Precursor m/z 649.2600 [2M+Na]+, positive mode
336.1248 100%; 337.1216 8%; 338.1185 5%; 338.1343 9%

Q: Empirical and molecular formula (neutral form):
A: C15H23NO4S
Q: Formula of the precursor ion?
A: C30H46N2NaO8S2+
Q: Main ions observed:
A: 336.1248 C15H23NNaO4S+
Q: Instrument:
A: Bruker timsTOF Pro 2
Q: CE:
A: 20 eV
Q: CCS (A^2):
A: 248.8
